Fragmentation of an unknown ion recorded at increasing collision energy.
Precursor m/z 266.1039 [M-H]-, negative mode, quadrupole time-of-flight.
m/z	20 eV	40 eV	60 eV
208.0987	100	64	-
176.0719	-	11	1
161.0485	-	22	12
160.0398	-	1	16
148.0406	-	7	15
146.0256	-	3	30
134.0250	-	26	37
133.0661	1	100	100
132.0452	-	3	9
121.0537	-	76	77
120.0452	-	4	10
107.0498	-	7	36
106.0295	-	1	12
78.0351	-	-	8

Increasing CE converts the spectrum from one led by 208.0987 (C11H14NO3-) to one led by 133.0661 (C9H9O-).
1. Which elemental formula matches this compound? C13H17NO5
2. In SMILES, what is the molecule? C(=O)(Nc1ccc(OCC(=O)O)cc1C)C(C)OC
